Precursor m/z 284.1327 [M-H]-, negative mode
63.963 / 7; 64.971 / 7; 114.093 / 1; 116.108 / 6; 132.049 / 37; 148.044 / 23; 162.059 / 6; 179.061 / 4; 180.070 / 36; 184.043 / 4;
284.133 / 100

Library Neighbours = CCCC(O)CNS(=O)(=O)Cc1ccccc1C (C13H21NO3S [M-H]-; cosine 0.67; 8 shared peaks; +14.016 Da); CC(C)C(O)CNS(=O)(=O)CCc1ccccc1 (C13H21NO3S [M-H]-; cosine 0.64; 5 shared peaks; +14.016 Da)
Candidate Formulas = C14H23NO3S (+0.4 ppm), C15H16FN5 (+3.5 ppm), C11H24FNO4S (-3.6 ppm), C10H23NO8 (-8.4 ppm), C12H22F3NOS (+9.0 ppm); 22 CHNOPSFCl formulas within 10 ppm
Formula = C14H23NO3S
Fragments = 180.070 C6H14NO3S-; 148.044 C5H10NO2S-; 132.049 C5H10NOS-; 64.971 HO2S-; 63.963 O2S-
Rdbe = 4
Name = N-(1-hydroxy-4-methylpentan-2-yl)-1-(2-methylphenyl)methanesulfonamide
Smiles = Cc1ccccc1CS(=O)(=O)NC(CO)CC(C)C
Instrument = Bruker timsTOF Pro 2
Collision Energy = 20 eV
Ccs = 165.4
